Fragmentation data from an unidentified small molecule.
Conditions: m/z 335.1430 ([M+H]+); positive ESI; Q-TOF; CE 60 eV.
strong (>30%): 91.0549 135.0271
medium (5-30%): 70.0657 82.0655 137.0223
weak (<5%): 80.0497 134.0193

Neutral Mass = 334.1351
Precursor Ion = C17H23N2O3S+
Formula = C17H22N2O3S
Smiles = C1C(NC(=O)C2CSc3ccccc32)CC1N(CC)CC(=O)O
